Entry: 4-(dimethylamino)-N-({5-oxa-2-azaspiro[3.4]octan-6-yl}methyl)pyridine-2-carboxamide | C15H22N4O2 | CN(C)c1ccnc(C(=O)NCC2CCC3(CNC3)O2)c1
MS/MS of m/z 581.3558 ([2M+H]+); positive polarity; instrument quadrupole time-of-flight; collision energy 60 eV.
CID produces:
| Peak m/z | Relative intensity | annotation |
| :-: | :-: | :-: |
| 262.156 | 74 | C14H20N3O2+ |
| 256.144 | 19 | C15H18N3O+ |
| 205.109 | 76 |  |
| 139.087 | 36 | C7H11N2O+ |
| 121.075 | 100 | C7H9N2+ |
| 91.057 | 31 |  |
| 72.045 | 27 | C3H6NO+ |
Collision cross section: 234.7
